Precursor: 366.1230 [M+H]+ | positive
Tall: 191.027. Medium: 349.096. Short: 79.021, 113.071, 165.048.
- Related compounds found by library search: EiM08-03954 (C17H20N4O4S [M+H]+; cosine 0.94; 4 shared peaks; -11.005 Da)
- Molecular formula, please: C15H19N5O4S
- Which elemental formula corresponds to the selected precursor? C15H20N5O4S+
- Top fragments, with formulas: 349.096 C15H17N4O4S+; 191.027 C9H7N2OS+; 113.071 C5H9N2O+
- Identify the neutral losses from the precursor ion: H3N (ammonia) to 349.096
- What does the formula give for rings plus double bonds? 9
- Detected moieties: carboxylic acid, amide, urea, thiazole
- Connectivity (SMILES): Cc1nc(-n2cccc2)sc1C(=O)NC(CCCNC(N)=O)C(=O)O
- Identified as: EiM08-09953
- MS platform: Orbitrap ID-X
- CE: 20% (normalized)
